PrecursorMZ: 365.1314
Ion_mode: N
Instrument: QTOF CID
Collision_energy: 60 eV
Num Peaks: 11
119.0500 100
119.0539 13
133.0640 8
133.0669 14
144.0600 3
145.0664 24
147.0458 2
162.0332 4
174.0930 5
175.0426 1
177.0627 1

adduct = [M-H]-
formula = C21H19FN2O3
smiles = O=C(c1cc(-c2cccc(F)c2)no1)N1CCC(c2ccc(O)cc2)CC1
